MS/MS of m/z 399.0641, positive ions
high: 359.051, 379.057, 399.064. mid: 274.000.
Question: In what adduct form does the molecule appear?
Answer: [M+H]+
Question: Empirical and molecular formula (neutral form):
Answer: C17H11ClF4N4O
Question: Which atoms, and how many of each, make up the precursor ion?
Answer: C17H12ClF4N4O+
Question: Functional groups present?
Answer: amide, benzene ring, pyridine, pyrazole, trifluoromethyl, aryl fluoride, aryl chloride
Question: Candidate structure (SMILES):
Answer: Cc1cc(F)cc(NC(=O)c2cnn(-c3ncccc3Cl)c2C(F)(F)F)c1
Question: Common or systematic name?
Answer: 1-(3-chloropyridin-2-yl)-N-(3-fluoro-5-methylphenyl)-5-(trifluoromethyl)-1H-pyrazole-4-carboxamide
Question: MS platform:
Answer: Bruker timsTOF Pro 2
Question: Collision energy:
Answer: 20 eV
Question: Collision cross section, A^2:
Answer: 185.2
